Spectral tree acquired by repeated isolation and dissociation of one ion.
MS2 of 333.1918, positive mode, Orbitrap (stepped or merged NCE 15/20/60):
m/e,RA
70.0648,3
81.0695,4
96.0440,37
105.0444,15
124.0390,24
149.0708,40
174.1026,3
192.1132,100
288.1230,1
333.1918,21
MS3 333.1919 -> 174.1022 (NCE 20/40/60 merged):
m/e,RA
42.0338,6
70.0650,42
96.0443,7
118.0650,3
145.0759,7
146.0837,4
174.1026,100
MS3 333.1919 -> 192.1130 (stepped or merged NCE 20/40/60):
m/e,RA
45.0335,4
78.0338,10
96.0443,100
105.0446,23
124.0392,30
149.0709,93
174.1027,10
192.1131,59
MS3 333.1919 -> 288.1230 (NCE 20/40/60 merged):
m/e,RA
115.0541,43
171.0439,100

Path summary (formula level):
C17H25N4O3+ -(C7H13NO3)-> C10H12N3+
C17H25N4O3+ -(C7H11NO2)-> C10H14N3O+
C17H25N4O3+ -(C3H9)-> C14H16N4O3+
1. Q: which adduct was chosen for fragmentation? [M+H]+
2. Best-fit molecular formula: C17H24N4O3
3. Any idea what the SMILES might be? O=C(c1ccccn1)N1CCN(C(=O)NC2CCC(O)CC2)CC1
4. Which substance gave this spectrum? 4-(pyridine-2-carbonyl)-N-[(1r,4r)-4-hydroxycyclohexyl]piperazine-1-carboxamide
